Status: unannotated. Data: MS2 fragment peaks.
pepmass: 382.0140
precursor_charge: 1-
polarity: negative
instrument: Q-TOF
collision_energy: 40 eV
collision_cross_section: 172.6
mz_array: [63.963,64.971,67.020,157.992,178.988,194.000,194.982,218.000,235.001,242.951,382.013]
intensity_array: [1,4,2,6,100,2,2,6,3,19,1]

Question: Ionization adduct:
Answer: [M-H]-
Question: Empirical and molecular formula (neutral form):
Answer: C14H13ClF3NO4S
Question: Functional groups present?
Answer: methoxy; sulfonamide; benzene ring; furan; trifluoromethyl; aryl chloride
Question: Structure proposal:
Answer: COCC(NS(=O)(=O)c1ccc(Cl)cc1C(F)(F)F)c1ccco1
